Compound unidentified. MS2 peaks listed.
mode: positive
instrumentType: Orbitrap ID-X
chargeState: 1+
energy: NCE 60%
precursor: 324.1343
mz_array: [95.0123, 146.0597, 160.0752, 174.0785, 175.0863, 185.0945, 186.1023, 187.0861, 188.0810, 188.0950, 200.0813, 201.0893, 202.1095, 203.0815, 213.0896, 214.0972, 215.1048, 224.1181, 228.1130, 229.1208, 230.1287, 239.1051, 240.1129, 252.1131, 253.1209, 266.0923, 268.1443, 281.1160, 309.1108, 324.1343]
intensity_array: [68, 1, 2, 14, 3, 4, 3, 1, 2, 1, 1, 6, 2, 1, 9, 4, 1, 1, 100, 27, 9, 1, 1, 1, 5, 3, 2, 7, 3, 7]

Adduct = [M+H]+
Formula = C18H17N3O3
Name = 8-(FURAN-2-CARBONYL)-2-(3-METHOXYPHENYL)-5H,6H,7H,8H-IMIDAZO[1,2-A]PYRIMIDINE
Smiles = COc1cccc(-c2cn3c(n2)N(C(=O)c2ccco2)CCC3)c1
